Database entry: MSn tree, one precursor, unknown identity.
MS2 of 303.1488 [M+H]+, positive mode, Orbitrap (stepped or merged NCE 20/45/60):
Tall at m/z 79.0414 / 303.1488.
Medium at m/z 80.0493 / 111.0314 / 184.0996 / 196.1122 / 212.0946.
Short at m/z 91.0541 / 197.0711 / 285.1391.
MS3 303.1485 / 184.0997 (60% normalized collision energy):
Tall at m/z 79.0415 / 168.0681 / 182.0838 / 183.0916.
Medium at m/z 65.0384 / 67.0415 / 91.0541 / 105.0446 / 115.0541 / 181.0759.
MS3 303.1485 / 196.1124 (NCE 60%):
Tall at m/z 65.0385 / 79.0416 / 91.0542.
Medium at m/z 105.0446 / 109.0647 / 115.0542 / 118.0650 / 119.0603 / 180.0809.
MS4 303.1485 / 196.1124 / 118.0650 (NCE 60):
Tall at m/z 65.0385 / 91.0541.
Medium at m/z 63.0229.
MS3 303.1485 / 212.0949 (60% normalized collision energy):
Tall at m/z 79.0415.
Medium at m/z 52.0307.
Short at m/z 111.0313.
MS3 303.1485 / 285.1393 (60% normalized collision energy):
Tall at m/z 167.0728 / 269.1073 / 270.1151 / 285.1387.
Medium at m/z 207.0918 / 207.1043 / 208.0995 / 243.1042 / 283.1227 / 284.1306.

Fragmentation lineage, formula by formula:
C20H19N2O+, minus C8H7O gives C12H12N2+
C20H19N2O+, minus C6H5NO gives C14H14N+, minus C6H6 gives C8H8N+
C20H19N2O+, minus C7H7 gives C13H12N2O+
C20H19N2O+, minus H2O gives C20H17N2+
Proposed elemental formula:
C20H18N2O
2D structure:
Cc1ccc(N(Cc2ccccc2)C(=O)c2ccncc2)cc1
